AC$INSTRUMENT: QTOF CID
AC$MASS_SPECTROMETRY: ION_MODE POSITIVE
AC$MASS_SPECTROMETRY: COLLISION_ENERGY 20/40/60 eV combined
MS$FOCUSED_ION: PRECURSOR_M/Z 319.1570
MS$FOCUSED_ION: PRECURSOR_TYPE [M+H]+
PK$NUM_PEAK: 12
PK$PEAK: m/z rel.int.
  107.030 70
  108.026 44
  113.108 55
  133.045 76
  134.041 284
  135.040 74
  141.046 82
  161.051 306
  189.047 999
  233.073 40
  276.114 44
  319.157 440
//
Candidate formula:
C16H19FN4O2
Q: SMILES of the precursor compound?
O=C(c1ccc(-n2cccn2)c(F)c1)N1CCN(CCO)CC1
Q: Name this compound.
2-{4-[3-fluoro-4-(1H-pyrazol-1-yl)benzoyl]piperazin-1-yl}ethan-1-ol
